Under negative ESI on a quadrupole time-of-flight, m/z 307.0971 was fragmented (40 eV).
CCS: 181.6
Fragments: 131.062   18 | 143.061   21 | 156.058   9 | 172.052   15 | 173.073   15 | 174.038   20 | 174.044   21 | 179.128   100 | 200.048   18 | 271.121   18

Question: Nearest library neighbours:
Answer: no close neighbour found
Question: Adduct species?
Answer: [M-H]-
Question: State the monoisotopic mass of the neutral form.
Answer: 308.1040
Question: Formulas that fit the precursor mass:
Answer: C14H17ClN4O2 (+1.2 ppm), C12H13F5N4 (-5.4 ppm), C11H20F4O3S (-8.3 ppm), C15H20N2OS2 (+8.7 ppm); 55 CHNOPSFCl formulas within 10 ppm
Question: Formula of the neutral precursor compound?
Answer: C14H17ClN4O2
Question: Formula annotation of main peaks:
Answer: 271.121 C14H15N4O2-, 200.048 C9H11ClNO2-, 131.062 C8H7N2-
Question: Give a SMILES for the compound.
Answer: CCN1CCN(C(=O)c2ccc(Cl)o2)CC1c1ncc[nH]1
